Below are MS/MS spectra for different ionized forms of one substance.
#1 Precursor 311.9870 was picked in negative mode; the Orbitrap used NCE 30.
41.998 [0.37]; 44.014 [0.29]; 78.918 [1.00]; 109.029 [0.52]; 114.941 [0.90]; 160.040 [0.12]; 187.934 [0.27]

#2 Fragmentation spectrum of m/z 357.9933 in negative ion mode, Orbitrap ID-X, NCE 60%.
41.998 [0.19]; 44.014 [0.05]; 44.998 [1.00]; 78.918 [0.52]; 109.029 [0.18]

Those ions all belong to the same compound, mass 312.9943 from 311.9870 as [M-H]-; 312.9951 from 357.9933 as [M+HCOO]-.
What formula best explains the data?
C12H12BrNO4
MS2 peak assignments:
from the [M-H]- precursor, 187.934 C5H3BrNO2-, 109.029 C6H5O2-, 78.918 Br-, 44.014 CH2NO-, 41.998 CNO-
Output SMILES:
O=C(NCCC(O)c1ccco1)c1ccc(Br)o1
